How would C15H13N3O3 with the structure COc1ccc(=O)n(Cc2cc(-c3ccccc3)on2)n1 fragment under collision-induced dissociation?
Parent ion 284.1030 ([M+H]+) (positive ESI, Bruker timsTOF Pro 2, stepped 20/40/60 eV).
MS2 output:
over 30% at m/z 139.051	80.014.
5 to 30% at m/z 284.104	112.040	256.109.
up to 5% at m/z 202.098	105.034	103.055	77.039	111.056	158.061.
CCS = 162.2
